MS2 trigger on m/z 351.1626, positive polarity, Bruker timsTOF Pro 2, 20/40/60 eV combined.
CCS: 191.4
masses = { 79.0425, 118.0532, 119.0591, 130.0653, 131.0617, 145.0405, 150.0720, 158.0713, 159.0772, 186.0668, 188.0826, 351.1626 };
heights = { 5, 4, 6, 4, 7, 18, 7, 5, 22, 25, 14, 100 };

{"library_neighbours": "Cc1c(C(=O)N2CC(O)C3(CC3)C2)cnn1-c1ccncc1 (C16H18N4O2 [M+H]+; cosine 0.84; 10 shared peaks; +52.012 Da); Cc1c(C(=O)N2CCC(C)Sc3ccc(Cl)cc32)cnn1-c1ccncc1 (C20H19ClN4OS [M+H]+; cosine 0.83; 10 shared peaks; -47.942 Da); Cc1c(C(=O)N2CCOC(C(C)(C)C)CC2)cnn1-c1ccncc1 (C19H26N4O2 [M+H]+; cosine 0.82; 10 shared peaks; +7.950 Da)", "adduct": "[M+H]+", "formula": "C20H19FN4O", "fragments": "188.0826 C10H10N3O+, 186.0668 C10H8N3O+, 158.0713 C9H8N3+, 150.0720 C9H9FN+, 145.0405 C8H5N2O+", "rdbe": "13", "smiles": "Cc1c(C(=O)N2CCc3cccc(F)c3C2C)cnn1-c1ccncc1"}
